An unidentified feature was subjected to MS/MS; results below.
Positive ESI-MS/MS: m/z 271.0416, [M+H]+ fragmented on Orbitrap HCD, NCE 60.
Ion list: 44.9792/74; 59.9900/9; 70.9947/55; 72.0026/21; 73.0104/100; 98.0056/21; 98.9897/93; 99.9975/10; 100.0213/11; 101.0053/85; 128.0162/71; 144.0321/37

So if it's [M+H]+, the molecule itself is 271.0416 - 1.0073 = 270.0343 Da.
Formula: C10H11ClN4OS, +0.4 ppm, RDBE 7 (one of 18 candidates at 5 ppm).
The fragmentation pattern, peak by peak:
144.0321 C5H7ClN3+, loss of C5H5NOS
128.0162 C5H6NOS+, loss of C5H6ClN3
100.0213 C4H6NS+, loss of C6H6ClN3O
98.9897 C4H3OS+, loss of C6H9ClN4
98.0056 C4H4NS+, loss of C6H8ClN3O
Fragment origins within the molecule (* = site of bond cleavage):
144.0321 *N(C)c1ncncc1Cl
128.0162 *Cc1csnc1OC
100.0213 *Cc1csnc1*
98.0056 *Cc1csnc1*
Match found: C10H11ClN4OS / COc1nscc1CN(C)c1ncncc1Cl
